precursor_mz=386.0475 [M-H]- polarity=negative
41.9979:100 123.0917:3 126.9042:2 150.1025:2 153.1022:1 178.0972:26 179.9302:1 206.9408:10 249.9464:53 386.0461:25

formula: C13H18IN5O
diagnostic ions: 41.9979 = cyanate
groups: amide; pyrazole
smiles: Cn1ncc(I)c1C(=O)NCc1cc(C(C)(C)C)n[nH]1
name: N-[(5-tert-butyl-1H-pyrazol-3-yl)methyl]-4-iodo-1-methyl-1H-pyrazole-5-carboxamide
instrument: Orbitrap ID-X
collision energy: 20% (normalized)
